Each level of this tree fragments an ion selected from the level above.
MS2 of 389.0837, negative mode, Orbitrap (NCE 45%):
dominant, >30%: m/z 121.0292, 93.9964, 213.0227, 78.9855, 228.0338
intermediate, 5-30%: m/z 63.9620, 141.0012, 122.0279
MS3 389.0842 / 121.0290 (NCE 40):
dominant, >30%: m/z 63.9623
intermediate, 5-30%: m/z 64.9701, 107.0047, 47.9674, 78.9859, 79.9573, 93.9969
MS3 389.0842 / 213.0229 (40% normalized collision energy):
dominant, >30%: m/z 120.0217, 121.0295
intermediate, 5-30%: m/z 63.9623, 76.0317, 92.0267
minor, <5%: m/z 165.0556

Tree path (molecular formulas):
C15H21N2O6S2-, minus C8H16N2O4S2 gives C7H5O2-
C15H21N2O6S2-, minus C6H12N2O2S gives C9H9O4S-
1. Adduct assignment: [M-H]-
2. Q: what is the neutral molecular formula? C15H22N2O6S2
3. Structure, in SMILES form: CCOC(=O)c1cccc(S(=O)(=O)N2CCCC(NS(C)(=O)=O)C2)c1
